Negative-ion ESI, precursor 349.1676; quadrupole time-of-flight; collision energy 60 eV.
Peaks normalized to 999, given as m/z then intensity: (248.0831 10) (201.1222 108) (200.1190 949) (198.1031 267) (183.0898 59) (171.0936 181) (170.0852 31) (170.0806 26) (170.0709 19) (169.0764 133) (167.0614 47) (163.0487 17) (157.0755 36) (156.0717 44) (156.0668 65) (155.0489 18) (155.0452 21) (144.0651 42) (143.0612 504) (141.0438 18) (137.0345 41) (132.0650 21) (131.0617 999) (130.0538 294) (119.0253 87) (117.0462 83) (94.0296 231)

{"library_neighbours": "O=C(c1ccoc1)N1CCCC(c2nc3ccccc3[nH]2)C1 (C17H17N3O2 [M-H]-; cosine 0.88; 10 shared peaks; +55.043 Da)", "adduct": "[M-H]-", "candidate_formulas": "C14H27ClF4N2O (+0.2 ppm), C20H22N4O2 (+1.7 ppm), C11H25F3N4O5 (-8.1 ppm), C25H22N2 (-9.8 ppm); 49 CHNOPSFCl formulas within 10 ppm", "formula": "C20H22N4O2", "fragments": "200.1190 C12H14N3-; 198.1031 C12H12N3-; 171.0936 C11H11N2-; 169.0764 C11H9N2-; 143.0612 C9H7N2-; 131.0617 C8H7N2-; 130.0538 C8H6N2-; 94.0296 C5H4NO-", "smiles": "CCOc1ncccc1C(=O)N1CCCC(c2nc3ccccc3[nH]2)C1"}
